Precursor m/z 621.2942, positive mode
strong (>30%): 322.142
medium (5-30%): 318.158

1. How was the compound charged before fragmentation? [2M+Na]+
2. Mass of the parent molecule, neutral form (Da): 299.1521
3. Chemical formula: C18H21NO3
4. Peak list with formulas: 322.142 C18H21NNaO3+
5. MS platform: Bruker timsTOF Pro 2
6. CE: 20 eV
7. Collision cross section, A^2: 253.0
